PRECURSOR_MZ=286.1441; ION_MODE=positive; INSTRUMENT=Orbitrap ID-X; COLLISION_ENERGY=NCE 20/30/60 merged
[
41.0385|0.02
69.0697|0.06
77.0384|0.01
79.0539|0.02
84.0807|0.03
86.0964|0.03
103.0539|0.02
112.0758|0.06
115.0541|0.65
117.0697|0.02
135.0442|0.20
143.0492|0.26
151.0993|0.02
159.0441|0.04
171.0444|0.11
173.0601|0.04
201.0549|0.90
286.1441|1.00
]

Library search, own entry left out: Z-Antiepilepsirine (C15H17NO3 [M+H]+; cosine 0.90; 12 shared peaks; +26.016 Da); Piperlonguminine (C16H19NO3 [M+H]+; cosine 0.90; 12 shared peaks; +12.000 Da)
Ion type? [M+H]+
Possible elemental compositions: C9H21ClFN5O2 (+0.1 ppm), C17H19NO3 (+1.2 ppm), C10H19N7OS (-1.2 ppm), C7H17F2N7O3 (+2.6 ppm), C12H20ClN5O (+4.2 ppm); 13 CHNOPSFCl formulas within 5 ppm
Suggest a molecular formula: C17H19NO3
Which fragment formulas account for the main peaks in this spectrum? 201.0549 C12H9O3+; 143.0492 C10H7O+; 115.0541 C9H7+
Unsaturation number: 9
Assign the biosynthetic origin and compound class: Alkaloids / Lysine alkaloids / Piperidine alkaloids
Resolved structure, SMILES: O=C(C=CC=Cc1ccc2c(c1)OCO2)N1CCCCC1
Known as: piperine
